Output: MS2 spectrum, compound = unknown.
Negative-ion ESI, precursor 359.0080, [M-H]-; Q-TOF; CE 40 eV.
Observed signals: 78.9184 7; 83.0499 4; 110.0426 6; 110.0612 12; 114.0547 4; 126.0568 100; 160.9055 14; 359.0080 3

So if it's [M-H]-, the molecule itself is 359.0080 + 1.0073 = 360.0153 Da.
Allowing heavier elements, C13H17BrN2O3S fits at +2.6 ppm (RDBE 6).
Interpretation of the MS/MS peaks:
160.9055 C4H2BrS-, loss of C9H14N2O3
126.0568 C6H8NO2-, loss of C7H8BrNOS
114.0547 C5H8NO2-, loss of C8H8BrNOS
110.0612 C6H8NO-, loss of C7H8BrNO2S
83.0499 C5H7O-, loss of C8H9BrN2O2S
78.9184 Br-, loss of C13H16N2O3S; bromide
Which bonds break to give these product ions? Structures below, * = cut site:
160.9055 *c1cc(Br)cs1
126.0568 *CN1CCCC1C(=O)O
114.0547 *N1CCCC1C(=O)O
Hence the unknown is CN(Cc1cc(Br)cs1)C(=O)CN1CCCC1C(=O)O, corresponding to C13H17BrN2O3S.
